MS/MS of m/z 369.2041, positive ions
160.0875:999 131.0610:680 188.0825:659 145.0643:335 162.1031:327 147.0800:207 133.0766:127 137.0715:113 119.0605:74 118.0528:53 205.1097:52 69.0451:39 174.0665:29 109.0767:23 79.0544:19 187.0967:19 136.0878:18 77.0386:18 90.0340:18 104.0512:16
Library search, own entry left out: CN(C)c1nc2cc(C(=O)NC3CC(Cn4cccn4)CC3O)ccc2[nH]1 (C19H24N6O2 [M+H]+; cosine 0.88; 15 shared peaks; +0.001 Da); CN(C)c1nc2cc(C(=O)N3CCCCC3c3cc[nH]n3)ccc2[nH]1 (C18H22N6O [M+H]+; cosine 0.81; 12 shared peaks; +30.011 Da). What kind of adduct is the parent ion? [M+H]+. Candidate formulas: C16H25FN6O3 (-1.1 ppm), C19H24N6O2 (+2.0 ppm), C27H25F (+7.6 ppm); 53 CHNOPSFCl formulas within 10 ppm. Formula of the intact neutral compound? C19H24N6O2. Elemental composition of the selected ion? C19H25N6O2+. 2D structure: CN(C)c1nc2cc(C(=O)NC3CC(Cn4ccnc4)CC3O)ccc2[nH]1. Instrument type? Bruker timsTOF Pro 2. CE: 60 eV. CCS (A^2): 187.4.
